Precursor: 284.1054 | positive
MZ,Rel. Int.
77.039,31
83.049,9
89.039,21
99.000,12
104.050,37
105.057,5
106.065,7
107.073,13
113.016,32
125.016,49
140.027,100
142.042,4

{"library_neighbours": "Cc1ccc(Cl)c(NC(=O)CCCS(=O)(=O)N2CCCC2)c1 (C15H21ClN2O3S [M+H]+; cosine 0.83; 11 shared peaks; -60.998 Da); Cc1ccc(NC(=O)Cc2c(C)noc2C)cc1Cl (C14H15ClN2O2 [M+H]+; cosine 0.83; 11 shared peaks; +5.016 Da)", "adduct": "[M+H]+", "candidate_formulas": "C11H19ClFNO4 (-1.9 ppm), C14H18ClNO3 (+2.1 ppm), C9H19Cl2N5O (+5.1 ppm), C9H18FN3O4S (-7.4 ppm); 30 CHNOPSFCl formulas within 10 ppm", "formula": "C14H18ClNO3", "fragments": "140.027 C7H7ClN+, 125.016 C7H6Cl+, 113.016 C6H6Cl+, 107.073 C7H9N+, 104.050 C7H6N+, 89.039 C7H5+, 83.049 C5H7O+, 77.039 C6H5+", "rdbe": "6", "smiles": "Cc1ccc(NC(=O)CC(C)(C)CC(=O)O)cc1Cl", "instrument": "Bruker timsTOF Pro 2", "collision_energy": "60 eV"}
